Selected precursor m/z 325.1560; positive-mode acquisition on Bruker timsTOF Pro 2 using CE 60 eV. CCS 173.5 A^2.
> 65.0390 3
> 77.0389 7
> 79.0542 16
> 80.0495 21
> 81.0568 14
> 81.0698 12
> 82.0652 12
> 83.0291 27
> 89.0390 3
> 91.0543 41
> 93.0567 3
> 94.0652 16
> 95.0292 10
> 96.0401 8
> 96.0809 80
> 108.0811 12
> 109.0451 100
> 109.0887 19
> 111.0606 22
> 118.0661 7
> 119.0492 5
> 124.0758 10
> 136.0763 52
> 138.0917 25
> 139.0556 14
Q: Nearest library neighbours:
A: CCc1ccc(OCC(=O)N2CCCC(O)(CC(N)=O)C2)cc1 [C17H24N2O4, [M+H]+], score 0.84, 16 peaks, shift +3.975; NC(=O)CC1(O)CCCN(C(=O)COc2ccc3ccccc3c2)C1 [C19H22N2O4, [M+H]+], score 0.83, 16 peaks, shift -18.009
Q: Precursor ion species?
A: [M+H]+
Q: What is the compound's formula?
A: C16H21FN2O4
Q: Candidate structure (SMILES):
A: Cc1ccc(F)c(OCC(=O)N2CCCC(O)(CC(N)=O)C2)c1
